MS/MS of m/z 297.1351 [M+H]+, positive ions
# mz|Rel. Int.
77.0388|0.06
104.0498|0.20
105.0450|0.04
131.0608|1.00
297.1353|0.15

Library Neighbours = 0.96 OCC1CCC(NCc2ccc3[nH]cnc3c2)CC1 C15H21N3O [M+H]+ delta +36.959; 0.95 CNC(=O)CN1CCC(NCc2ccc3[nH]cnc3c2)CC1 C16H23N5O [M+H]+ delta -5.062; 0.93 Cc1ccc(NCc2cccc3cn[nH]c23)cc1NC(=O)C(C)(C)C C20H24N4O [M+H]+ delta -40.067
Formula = C16H16N4O2
Fragments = 131.0608 C8H7N2+; 105.0450 C6H5N2+; 104.0498 C7H6N+
Name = N-({1H-pyrrolo[2,3-b]pyridin-6-yl}methyl)-4,5,6,7-tetrahydro-2,1-benzoxazole-3-carboxamide
Smiles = c12noc(C(=O)NCc3ccc4cc[nH]c4n3)c1CCCC2
Instrument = Bruker timsTOF Pro 2
Collision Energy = stepped 20/40/60 eV
Ccs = 174.2
